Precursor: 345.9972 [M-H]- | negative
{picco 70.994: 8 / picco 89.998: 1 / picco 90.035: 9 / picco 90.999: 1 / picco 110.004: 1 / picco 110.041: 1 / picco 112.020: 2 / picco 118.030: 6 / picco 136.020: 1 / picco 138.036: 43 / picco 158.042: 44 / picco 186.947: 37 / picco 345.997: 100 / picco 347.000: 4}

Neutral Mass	347.0040
Candidate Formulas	C8H15Cl2N5O2S2 (+0.2 ppm), C13H9Cl2F2N3O2 (+1.4 ppm), C9H2ClF4N9 (-3.8 ppm), C13H11ClFNO5S (+4.1 ppm), C14HF4N5O2 (-6.2 ppm); 112 CHNOPSFCl formulas within 10 ppm
Formula	C13H9Cl2F2N3O2
Rdbe	9
Groups	amide, pyridine, aryl chloride
Smiles	O=C(Nc1ncc(Cl)cc1Cl)c1oc(C2CC2)nc1C(F)F
Name	2-cyclopropyl-N-(3,5-dichloropyridin-2-yl)-4-(difluoromethyl)-1,3-oxazole-5-carboxamide
Instrument	Bruker timsTOF Pro 2
Collision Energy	20/40/60 eV combined
Ccs	176.2
